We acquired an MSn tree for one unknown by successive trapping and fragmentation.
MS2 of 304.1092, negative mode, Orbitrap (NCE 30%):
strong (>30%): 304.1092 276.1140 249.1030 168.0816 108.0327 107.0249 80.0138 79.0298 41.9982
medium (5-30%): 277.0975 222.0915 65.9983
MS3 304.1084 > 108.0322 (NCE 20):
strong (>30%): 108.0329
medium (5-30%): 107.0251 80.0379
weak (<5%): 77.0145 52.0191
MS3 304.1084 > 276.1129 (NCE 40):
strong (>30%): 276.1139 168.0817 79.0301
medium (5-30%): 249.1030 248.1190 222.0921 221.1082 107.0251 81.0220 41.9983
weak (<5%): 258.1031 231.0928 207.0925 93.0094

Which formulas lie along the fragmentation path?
C18H14N3O2- -(C13H10NO)-> C5H4N2O-
C18H14N3O2- -(CO)-> C17H14N3O-
How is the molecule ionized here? [M-H]-. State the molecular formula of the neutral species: C18H15N3O2. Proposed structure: O=C(NN=Cc1ccoc1)c1cc(C2CC2)nc2ccccc12.
